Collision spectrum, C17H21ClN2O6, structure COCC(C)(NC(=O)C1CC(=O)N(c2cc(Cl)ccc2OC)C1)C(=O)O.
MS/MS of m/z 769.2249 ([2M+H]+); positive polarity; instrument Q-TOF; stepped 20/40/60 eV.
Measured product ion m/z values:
mz        abundance
-------------------
88.0756   7
134.0819  8
170.0373  39
170.0830  6
184.0617  5
216.0872  6
224.0476  4
270.0536  5
339.1112  8
385.1157  100
CCS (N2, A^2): 263.3
